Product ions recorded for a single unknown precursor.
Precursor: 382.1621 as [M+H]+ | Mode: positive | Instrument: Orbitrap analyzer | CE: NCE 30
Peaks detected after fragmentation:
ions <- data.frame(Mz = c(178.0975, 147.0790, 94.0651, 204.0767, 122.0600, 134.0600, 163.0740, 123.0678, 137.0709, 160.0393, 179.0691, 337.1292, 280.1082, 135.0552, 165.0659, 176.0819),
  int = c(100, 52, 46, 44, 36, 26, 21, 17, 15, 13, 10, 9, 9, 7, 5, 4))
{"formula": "C18H19N7O3", "smiles": "COc1ccc(NC(=O)NCc2cccc(C(N)=O)c2)cc1-n1nnnc1C"}
